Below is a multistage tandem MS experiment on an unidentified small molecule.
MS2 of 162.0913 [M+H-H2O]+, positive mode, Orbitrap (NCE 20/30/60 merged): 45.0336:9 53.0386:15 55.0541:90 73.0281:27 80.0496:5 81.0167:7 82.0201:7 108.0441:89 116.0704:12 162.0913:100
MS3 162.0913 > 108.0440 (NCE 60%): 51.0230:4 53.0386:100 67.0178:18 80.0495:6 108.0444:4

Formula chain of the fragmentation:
C10H12NO+ -(C4H6)-> C6H6NO+
Give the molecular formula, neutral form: C10H13NO2
Suggested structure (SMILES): Cc1c(C(=O)O)ccn1CC1CC1
